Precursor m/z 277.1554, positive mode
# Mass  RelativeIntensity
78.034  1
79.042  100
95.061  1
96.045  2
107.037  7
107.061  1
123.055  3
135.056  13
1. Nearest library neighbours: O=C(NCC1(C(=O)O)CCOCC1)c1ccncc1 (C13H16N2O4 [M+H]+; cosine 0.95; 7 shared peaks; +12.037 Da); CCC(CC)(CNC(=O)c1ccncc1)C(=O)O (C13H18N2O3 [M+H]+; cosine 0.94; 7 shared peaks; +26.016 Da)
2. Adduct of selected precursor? [M+H]+
3. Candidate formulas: C15H20N2O3 (+2.6 ppm), C14H25ClO3 (-4.0 ppm), C10H21ClN6O (+5.7 ppm), C13H17FN6 (-6.3 ppm), C12H24N2O3S (-9.6 ppm); 14 CHNOPSFCl formulas within 10 ppm
4. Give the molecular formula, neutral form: C15H20N2O3
5. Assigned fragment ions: 135.056 C7H7N2O+; 107.037 C6H5NO+; 79.042 C5H5N+
6. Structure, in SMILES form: COC(=O)C1(CNC(=O)c2ccncc2)CCCCC1
7. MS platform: Bruker timsTOF Pro 2
8. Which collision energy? 60 eV
9. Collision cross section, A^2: 174.7
